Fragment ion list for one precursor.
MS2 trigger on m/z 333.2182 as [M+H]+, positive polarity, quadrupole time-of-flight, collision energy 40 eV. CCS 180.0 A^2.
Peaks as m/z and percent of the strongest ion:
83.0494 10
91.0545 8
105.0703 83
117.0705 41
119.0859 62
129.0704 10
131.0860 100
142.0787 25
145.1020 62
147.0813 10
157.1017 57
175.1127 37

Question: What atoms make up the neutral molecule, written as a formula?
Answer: C19H28N2O3
Question: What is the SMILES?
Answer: C1COCCC1(C(=O)N1CCNC(CCO)C1)c1ccccc1C
